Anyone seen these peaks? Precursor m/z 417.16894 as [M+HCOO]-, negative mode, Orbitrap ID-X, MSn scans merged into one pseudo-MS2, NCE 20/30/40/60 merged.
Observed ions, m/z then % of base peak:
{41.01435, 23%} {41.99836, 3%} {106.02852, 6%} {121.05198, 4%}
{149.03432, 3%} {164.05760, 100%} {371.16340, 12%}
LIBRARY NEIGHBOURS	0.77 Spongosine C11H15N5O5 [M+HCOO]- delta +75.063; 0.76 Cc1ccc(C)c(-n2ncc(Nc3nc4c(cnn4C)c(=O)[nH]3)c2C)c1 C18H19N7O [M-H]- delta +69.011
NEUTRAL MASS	372.1710
CANDIDATE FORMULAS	C18H21FN6O2 (-0.7 ppm), C19H29ClO5 (+1.0 ppm), C20H33ClS2 (-1.3 ppm), C20H25ClN4O (-2.6 ppm); 43 CHNOPSFCl formulas within 5 ppm
FORMULA	C18H21FN6O2
FRAGMENTS	371.16340 C18H20FN6O2-, 164.05760 C6H6N5O-, 149.03432 C5H3N5O-, 121.05198 C5H5N4-, 106.02852 C4H2N4-
DIAGNOSTIC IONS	41.99836 = cyanate
SMILES	Cn1ncc2c(=O)[nH]c(NCC(c3ccc(F)cc3)N3CCOCC3)nc21
